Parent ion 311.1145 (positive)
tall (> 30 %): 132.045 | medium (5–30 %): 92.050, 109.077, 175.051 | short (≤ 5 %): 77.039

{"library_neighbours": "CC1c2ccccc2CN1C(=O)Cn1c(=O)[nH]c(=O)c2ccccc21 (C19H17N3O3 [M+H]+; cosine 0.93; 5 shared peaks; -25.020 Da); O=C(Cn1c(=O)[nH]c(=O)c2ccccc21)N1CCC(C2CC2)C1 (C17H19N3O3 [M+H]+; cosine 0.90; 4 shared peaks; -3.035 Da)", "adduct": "[M+H]+", "candidate_formulas": "C9H14N10OS (-0.2 ppm), C11H17F3N4OS (-0.9 ppm), C16H14N4O3 (+2.0 ppm), C14H19N2O4P (-3.3 ppm), C11H20F2N4S2 (-8.1 ppm); 46 CHNOPSFCl formulas within 10 ppm", "formula": "C16H14N4O3", "fragments": "132.045 C8H6NO+, 109.077 C6H9N2+, 92.050 C6H6N+", "diagnostic_ions": "77.039 = phenyl", "smiles": "O=C(Cn1c(=O)[nH]c(=O)c2ccccc21)NCc1ccccn1", "instrument": "Bruker timsTOF Pro 2", "collision_energy": "40 eV", "ccs": "169.6"}
